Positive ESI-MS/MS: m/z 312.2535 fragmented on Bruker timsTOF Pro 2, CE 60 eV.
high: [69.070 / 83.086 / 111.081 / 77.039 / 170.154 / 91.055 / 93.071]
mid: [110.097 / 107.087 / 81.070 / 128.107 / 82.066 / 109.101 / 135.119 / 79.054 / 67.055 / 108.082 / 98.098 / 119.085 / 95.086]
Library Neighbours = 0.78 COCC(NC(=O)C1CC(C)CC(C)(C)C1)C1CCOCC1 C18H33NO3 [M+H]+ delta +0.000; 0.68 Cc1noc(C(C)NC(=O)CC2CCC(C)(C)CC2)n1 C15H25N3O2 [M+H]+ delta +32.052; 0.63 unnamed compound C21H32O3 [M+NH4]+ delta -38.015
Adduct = [M+H]+
Candidate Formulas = C18H33NO3 (+0.6 ppm), C16H30FN5 (-7.4 ppm), C14H29N7O (+9.2 ppm); 5 CHNOPSFCl formulas within 10 ppm
Formula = C18H33NO3
Fragments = 170.154 C10H20NO+, 111.081 C7H11O+, 83.086 C6H11+, 77.039 C6H5+, 69.070 C5H9+
Smiles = COC1(C(C)NC(=O)C2CC(C)CC(C)(C)C2)CCOCC1
